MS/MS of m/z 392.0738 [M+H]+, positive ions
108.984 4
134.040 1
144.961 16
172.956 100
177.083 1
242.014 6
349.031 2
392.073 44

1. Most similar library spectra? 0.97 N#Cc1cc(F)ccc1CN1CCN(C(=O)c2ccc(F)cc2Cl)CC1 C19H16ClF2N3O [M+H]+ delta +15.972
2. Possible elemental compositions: C16H15FN5O2PS (-0.7 ppm), C19H16Cl2FN3O (+2.8 ppm), C12H10ClF4N9 (-4.8 ppm), C11H11F2N7O7 (-5.8 ppm), C10H18ClN3O11 (+9.0 ppm); 184 CHNOPSFCl formulas within 10 ppm
3. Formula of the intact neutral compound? C19H16Cl2FN3O
4. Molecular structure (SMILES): C(c1cccc(F)c1C#N)N1CCN(C(=O)c2c(Cl)cccc2Cl)CC1
5. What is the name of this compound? 2-{[4-(2,6-dichlorobenzoyl)piperazin-1-yl]methyl}-6-fluorobenzonitrile
6. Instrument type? Bruker timsTOF Pro 2
7. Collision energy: 20/40/60 eV combined
8. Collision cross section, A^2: 188.0
